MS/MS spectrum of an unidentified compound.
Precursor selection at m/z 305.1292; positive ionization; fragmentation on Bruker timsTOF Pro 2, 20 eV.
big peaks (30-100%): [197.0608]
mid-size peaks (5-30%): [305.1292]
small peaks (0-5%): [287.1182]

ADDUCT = [M+H]+
NEUTRAL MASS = 304.1212
PRECURSOR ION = C19H17N2O2+
FORMULA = C19H16N2O2
RDBE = 13
GROUPS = amide; benzene ring; pyridine
NAME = 4-PHENOXY-N-(PYRIDIN-2-YLMETHYL)BENZAMIDE
SMILES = O=C(NCc1ccccn1)c1ccc(Oc2ccccc2)cc1
